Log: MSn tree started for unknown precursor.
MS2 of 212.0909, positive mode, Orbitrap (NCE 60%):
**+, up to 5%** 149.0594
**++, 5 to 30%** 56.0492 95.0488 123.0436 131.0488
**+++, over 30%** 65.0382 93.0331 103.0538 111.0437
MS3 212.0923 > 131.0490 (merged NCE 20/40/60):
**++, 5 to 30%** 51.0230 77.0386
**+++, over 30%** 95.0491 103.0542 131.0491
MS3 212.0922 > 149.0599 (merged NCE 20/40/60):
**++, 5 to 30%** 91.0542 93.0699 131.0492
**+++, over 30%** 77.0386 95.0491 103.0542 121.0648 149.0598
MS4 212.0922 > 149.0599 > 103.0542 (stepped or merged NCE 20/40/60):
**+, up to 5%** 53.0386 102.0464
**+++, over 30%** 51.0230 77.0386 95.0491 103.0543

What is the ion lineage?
C10H14NO4+ -(CH7NO3)-> C9H7O+
C10H14NO4+ -(CH5NO2)-> C9H9O2+ -(CH2O2)-> C8H7+
Selected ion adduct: [M+H]+
Identify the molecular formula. C10H13NO4
2D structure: CC(N)(Cc1ccc(O)c(O)c1)C(=O)O
Which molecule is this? methyldopa
